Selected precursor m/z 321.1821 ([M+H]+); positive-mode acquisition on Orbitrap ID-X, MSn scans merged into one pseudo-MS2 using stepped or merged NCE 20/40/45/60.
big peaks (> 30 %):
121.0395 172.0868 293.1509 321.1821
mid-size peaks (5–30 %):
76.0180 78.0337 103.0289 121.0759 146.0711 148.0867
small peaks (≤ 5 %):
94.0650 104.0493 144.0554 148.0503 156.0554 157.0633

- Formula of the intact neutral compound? C18H20N6
- Give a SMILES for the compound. N#Cc1cccc(N2CCN(c3cc(C4CCC4)ncn3)CC2)n1
- Proper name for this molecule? 6-[4-(6-Cyclobutylpyrimidin-4-yl)piperazin-1-yl]pyridine-2-carbonitrile
